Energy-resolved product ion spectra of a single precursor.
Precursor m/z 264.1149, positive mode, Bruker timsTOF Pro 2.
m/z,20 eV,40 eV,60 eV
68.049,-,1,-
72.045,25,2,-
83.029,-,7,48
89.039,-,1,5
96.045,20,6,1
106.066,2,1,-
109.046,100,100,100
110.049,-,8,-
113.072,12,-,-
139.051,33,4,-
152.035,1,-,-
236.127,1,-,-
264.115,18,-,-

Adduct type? [M+H]+. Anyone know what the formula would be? C13H14FN3O2. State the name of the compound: 1-[(4-fluorophenyl)methyl]-3-[(3-methyl-1,2-oxazol-5-yl)methyl]urea. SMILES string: Cc1cc(CNC(=O)NCc2ccc(F)cc2)on1.
